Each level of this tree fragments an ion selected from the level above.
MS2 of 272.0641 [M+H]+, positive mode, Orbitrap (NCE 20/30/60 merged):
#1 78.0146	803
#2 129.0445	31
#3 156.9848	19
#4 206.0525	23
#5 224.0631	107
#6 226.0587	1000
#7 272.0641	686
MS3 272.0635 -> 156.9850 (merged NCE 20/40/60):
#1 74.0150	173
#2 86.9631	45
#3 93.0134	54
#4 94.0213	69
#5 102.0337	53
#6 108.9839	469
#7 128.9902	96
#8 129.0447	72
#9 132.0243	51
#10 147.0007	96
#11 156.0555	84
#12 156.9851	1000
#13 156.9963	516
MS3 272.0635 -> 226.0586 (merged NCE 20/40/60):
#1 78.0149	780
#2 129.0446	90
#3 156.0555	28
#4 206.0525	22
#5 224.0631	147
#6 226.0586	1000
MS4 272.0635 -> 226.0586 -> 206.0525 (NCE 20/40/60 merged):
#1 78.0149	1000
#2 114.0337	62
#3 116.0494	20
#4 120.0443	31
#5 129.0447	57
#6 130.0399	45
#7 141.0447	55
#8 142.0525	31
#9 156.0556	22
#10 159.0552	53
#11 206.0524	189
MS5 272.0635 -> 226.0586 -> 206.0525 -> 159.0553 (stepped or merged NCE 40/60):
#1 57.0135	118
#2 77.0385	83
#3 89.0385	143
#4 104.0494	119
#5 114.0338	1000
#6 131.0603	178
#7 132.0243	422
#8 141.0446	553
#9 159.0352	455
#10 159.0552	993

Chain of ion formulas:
C11H9F3N3O2+ -(CH2O2)-> C10H7F3N3+ -(FH)-> C10H6F2N3+
1. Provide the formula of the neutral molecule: C11H8F3N3O2
2. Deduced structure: O=C(O)CNc1nc(C(F)(F)F)nc2ccccc12
3. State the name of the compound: 2-{[2-(trifluoromethyl)quinazolin-4-yl]amino}acetic acid
